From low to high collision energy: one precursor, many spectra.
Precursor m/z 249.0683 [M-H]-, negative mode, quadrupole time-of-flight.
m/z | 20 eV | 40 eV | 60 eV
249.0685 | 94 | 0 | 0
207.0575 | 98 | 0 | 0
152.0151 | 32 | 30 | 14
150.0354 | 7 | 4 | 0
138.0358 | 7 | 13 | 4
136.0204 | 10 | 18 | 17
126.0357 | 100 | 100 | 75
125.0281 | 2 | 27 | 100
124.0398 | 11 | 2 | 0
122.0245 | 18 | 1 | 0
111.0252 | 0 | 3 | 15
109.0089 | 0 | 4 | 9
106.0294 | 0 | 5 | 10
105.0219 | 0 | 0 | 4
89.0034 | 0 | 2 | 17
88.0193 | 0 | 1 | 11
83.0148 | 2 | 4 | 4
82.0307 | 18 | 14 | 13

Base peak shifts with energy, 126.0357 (C6H5FNO-) first, then 125.0281 (C6H4FNO-) at the top of the ramp.
FRAGMENTS	207.0575 C10H8FN2O2-; 152.0151 C7H3FNO2-; 138.0358 C7H5FNO-; 136.0204 C7H3FNO-; 126.0357 C6H5FNO-; 125.0281 C6H4FNO-; 124.0398 C6H6NO2-; 122.0245 C6H4NO2-
FORMULA	C12H11FN2O3
SMILES	Cc1cc(CC(=O)Nc2cc(F)ccc2O)no1
